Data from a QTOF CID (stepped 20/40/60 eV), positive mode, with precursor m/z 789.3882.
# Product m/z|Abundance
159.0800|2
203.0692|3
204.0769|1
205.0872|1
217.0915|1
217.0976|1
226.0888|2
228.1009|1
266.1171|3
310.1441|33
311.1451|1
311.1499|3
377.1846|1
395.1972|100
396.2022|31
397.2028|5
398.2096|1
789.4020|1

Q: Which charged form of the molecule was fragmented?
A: [2M+H]+
Q: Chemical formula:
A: C23H26N2O4
Q: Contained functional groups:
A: amide, lactam, benzene ring
Q: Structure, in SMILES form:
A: O=C(Nc1cccc(CN2CCCC2=O)c1)c1ccc(OCC2CCCO2)cc1
